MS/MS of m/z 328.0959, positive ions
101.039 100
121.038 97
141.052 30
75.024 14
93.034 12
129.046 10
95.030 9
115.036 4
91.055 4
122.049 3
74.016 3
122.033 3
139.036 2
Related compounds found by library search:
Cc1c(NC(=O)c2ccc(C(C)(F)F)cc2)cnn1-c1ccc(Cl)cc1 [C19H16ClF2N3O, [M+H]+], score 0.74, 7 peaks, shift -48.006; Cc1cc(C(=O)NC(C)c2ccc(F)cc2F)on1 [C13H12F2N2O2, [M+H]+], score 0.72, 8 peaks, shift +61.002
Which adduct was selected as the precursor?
[M+H]+
Exact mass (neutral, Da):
327.0882
Molecular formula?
C16H13F4NO2
Peak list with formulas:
95.030 C6H4F+, 93.034 C6H5O+, 91.055 C7H7+, 74.016 C6H2+
Write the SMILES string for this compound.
CC(NC(=O)c1ccccc1OC(F)F)c1ccc(F)cc1F
Instrument:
Bruker timsTOF Pro 2
Which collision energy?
60 eV
CCS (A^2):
167.4
